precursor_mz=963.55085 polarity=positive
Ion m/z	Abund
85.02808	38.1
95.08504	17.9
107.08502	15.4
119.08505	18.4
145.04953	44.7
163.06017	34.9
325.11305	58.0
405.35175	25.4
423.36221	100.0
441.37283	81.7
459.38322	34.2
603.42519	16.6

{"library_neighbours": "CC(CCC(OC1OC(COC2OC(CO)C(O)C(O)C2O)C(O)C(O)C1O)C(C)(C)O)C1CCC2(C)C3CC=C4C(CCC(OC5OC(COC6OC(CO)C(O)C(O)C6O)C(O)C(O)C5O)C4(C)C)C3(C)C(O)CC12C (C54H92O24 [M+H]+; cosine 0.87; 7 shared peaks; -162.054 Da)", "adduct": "[M+H]+", "neutral_mass": "962.5450", "formula": "C48H82O19", "fragments": "603.42519 C36H59O7+, 325.11305 C12H21O10+, 163.06017 C6H11O5+, 145.04953 C6H9O4+, 85.02808 C4H5O2+", "class": "Steroidal glycosides", "smiles": "CC(CCC(OC1OC(COC2OC(CO)C(O)C(O)C2O)C(O)C(O)C1O)C(C)(C)O)C1CCC2(C)C3CC=C4C(CCC(OC5OC(CO)C(O)C(O)C5O)C4(C)C)C3(C)C(O)CC12C", "name": "Mogroside III", "instrument": "Orbitrap ID-X", "collision_energy": "merged NCE 15/20/60"}
